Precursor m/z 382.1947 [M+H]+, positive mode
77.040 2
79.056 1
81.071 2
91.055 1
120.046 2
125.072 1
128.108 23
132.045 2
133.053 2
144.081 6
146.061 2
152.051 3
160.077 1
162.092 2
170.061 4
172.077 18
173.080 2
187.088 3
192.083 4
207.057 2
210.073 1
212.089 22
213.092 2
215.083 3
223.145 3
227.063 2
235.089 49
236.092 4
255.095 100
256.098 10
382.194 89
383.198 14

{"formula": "C19H25F2N3O3", "fragments": "255.095 C12H13F2N2O2+, 212.089 C11H12F2NO+, 128.108 C7H14NO+", "smiles": "O=C(NC1CCN(c2ccccc2OC(F)F)C1)N1CC2(CCCOC2)C1", "instrument": "Bruker timsTOF Pro 2", "collision_energy": "stepped 20/40/60 eV", "ccs": "190.5"}
